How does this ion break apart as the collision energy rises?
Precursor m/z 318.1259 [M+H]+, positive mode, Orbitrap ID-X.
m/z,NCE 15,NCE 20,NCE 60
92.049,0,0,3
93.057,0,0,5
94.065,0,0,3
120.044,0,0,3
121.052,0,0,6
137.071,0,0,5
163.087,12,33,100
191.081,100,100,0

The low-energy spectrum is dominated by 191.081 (C10H11N2O2+), the high-energy spectrum by 163.087 (C9H11N2O+).
For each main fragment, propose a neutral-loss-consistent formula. 191.081 C10H11N2O2+, 163.087 C9H11N2O+
Deduce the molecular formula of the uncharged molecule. C16H19N3O2S
Enter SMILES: CC(C(=O)NCCc1cccs1)n1nc(C2CC2)ccc1=O
